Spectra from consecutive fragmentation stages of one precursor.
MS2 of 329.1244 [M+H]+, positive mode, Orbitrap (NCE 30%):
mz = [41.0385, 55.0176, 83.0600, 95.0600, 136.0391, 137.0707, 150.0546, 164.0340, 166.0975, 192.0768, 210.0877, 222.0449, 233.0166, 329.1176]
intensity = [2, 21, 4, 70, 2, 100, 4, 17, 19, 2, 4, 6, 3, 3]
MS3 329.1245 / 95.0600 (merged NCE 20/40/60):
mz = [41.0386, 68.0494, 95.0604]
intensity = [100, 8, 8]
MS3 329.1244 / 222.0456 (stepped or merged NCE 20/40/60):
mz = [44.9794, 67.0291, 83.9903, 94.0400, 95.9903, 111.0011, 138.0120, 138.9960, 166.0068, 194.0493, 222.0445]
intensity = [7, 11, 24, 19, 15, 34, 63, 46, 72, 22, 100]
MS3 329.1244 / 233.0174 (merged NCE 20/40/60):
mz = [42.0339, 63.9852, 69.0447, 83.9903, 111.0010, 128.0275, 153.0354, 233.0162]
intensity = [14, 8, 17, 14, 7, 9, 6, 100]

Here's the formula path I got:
C16H17N4O4+, minus C11H10N2O4 gives C5H7N2+
FORMULA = C16H16N4O4
SMILES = O=C(Nc1ccc2c(c1)OCO2)N1CC(c2nc(C3CC3)no2)C1
